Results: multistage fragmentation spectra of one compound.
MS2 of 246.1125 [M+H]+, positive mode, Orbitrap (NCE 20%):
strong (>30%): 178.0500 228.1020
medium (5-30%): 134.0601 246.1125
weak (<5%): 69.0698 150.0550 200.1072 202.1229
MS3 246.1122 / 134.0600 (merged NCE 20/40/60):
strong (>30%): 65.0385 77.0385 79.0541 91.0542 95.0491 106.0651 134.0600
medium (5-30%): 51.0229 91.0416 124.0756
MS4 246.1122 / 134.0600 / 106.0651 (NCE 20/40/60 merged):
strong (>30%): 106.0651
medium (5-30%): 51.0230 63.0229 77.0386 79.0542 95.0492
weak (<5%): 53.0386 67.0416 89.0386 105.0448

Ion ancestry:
C14H16NO3+, minus C6H8O2 gives C8H8NO+, minus CO gives C7H8N+
Question: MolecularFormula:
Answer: C14H15NO3
Question: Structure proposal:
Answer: C1C=CCC1C(=O)Nc1ccc(C)c(C(=O)O)c1
